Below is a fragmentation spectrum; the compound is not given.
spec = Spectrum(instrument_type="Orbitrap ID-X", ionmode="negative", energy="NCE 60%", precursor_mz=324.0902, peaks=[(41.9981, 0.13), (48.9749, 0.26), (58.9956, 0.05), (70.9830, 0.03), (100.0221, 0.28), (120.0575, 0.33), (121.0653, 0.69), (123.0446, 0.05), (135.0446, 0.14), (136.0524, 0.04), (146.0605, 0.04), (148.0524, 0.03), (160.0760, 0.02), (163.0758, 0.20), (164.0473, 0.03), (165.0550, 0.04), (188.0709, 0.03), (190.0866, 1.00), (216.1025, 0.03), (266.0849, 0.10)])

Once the [M-H]- adduct is accounted for, M = 324.0902 + 1.0073 = 325.0975 Da.
Formula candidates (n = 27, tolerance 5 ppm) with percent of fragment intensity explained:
C10H20ClN5O3S -0.2 ppm, 98%
C9H20N5O4PS +0.4 ppm, 99%
C15H19NO5S -2.8 ppm, 100%
Given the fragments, C15H19NO5S is the most plausible formula (-2.8 ppm; RDBE 7).
Assigned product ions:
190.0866 C11H12NO2-, loss of C4H6O3S
163.0758 C10H11O2-, loss of C5H7NO3S
135.0446 C8H7O2-, loss of C7H11NO3S
121.0653 C8H9O-, loss of C7H9NO4S
120.0575 C8H8O-, loss of C7H10NO4S
100.0221 C4H6NS-, loss of C11H12O5
48.9749 HOS-, loss of C15H17NO4
Assign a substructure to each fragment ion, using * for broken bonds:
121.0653 *Oc1c(C)cc(*)cc1C
120.0575 *Oc1c(C)cc(*)cc1C
100.0221 *N1CC[S+](*)CC1
Conclusion: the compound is Cc1cc(C(=O)N2CC[S+]([O-])CC2)cc(C)c1OCC(=O)O, formula C15H19NO5S.
